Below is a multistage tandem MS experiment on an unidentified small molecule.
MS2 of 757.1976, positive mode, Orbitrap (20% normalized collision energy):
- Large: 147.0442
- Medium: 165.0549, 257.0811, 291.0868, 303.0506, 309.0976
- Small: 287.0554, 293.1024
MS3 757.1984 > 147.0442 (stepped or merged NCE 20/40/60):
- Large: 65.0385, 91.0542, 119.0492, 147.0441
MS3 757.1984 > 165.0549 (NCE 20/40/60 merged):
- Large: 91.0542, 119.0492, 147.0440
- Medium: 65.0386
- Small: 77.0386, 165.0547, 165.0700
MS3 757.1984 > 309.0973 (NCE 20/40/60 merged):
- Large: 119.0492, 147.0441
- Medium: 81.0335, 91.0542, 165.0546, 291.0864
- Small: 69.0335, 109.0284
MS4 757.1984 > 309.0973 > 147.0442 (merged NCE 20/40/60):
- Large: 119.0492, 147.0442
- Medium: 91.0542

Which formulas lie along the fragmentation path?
C36H37O18+ -(C27H30O16)-> C9H7O2+
C36H37O18+ -(C27H28O15)-> C9H9O3+
C36H37O18+ -(C21H20O11)-> C15H17O7+ -(C6H10O5)-> C9H7O2+
Question: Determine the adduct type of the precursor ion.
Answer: [M+H]+
Question: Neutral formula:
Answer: C36H36O18
Question: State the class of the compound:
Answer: Phenylpropanoids and polyketides > Flavonoids > Flavonoid glycosides
Question: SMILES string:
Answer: CC1OC(OCC2OC(Oc3c(-c4ccc(O)c(O)c4)oc4cc(O)cc(O)c4c3=O)C(O)C(O)C2OC(=O)C=Cc2ccc(O)cc2)C(O)C(O)C1O
Question: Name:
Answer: Variabiloside E
Question: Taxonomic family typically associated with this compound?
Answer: Rubiaceae
